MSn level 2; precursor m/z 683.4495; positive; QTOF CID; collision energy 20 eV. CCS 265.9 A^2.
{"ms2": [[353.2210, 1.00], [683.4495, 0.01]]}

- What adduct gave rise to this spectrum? [2M+Na]+
- Proposed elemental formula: C20H30N2O2
